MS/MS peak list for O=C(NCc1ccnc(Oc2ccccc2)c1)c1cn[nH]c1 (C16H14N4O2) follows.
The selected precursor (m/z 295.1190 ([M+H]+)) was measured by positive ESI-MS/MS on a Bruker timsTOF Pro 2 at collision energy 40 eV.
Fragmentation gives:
128.0499	100.0
95.0245	66.1 "C4H3N2O+"
155.0615	38.8
227.0797	29.1
Collision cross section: 166.5
